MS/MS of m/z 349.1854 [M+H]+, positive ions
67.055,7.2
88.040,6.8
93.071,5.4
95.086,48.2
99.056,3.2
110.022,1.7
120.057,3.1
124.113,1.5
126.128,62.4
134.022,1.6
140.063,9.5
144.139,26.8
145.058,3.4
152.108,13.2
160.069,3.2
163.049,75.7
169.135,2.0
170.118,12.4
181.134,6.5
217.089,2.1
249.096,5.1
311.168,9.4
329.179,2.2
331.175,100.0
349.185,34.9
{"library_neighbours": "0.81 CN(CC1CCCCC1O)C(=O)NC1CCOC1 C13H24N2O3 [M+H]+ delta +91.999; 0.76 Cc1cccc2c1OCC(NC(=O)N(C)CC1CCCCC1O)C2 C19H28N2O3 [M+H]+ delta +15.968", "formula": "C15H23F3N4O2", "precursor_ion": "C15H24F3N4O2+", "fragments": "331.175 C15H22F3N4O+; 163.049 C6H6F3N2+; 126.128 C8H16N+", "groups": "alcohol; urea; pyrazole; trifluoromethyl", "smiles": "CN(CC1CCCCC1O)C(=O)NCc1cn(C)nc1C(F)(F)F", "instrument": "Bruker timsTOF Pro 2", "collision_energy": "stepped 20/40/60 eV", "ccs": "177.3"}
